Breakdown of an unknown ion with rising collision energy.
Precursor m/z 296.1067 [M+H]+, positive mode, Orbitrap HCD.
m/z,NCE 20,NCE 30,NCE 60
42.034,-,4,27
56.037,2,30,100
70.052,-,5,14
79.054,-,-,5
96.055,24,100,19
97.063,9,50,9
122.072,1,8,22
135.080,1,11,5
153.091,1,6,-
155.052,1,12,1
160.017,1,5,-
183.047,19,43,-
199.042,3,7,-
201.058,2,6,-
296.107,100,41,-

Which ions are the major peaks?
183.047 C9H11O2S+, 155.052 C8H11OS+, 135.080 C9H11O+, 97.063 C4H7N3+, 96.055 C4H6N3+
Which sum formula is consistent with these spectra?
C13H17N3O3S
Structure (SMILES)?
COc1cc(C)c(S(=O)(=O)Nc2cn[nH]c2C)cc1C
